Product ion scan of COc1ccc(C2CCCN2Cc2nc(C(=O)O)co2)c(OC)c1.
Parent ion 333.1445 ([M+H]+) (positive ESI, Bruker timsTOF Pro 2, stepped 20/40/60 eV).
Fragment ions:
-----
82.0654;15 = C5H8N+
121.0654;27 = C8H9O+
151.0762;45 = C9H11O2+
161.0602;11 = C10H9O2+
176.0839;10 = C11H12O2+
191.1075;39 = C12H15O2+
195.0775;100 = C9H11N2O3+
220.1341;34 = C13H18NO2+
-----
